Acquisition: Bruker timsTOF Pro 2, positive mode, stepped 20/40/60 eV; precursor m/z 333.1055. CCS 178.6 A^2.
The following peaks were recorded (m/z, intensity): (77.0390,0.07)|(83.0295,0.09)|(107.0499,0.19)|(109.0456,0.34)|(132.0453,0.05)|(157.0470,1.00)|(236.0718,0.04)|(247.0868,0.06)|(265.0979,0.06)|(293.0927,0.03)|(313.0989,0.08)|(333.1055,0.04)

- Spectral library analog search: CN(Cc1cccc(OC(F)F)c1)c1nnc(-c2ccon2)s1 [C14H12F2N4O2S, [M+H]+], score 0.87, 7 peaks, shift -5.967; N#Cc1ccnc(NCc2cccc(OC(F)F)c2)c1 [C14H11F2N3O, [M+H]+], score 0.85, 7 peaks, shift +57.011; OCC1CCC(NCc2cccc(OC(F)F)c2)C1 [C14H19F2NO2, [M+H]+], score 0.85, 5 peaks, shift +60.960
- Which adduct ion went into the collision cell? [M+H]+
- Candidate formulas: C15H19F2O4P (-2.0 ppm), C17H14F2N2O3 (+2.9 ppm), C9H22Cl2N6OS (+8.8 ppm), C15H14ClFN6 (+9.0 ppm); 79 CHNOPSFCl formulas within 10 ppm
- Give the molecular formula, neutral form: C17H14F2N2O3
- Parent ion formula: C17H15F2N2O3+
- Note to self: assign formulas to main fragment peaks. 313.0989 C17H14FN2O3+; 293.0927 C17H13N2O3+; 247.0868 C16H11N2O+; 157.0470 C8H7F2O+; 77.0390 C6H5+
- From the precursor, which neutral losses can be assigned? FH (hydrogen fluoride) to 313.0989
- What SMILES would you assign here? O=C(Cc1noc2ccccc12)NCc1cccc(OC(F)F)c1
